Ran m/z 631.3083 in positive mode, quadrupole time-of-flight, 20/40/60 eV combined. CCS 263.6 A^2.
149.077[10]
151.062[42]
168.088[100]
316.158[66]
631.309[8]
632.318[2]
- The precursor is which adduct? [2M+H]+
- Suggest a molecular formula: C16H18FN5O
- What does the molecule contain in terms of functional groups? amide, benzene ring, aryl fluoride
- Resolved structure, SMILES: O=C(NC1CCCc2ccc(F)cc21)c1nc2n(n1)CCCN2
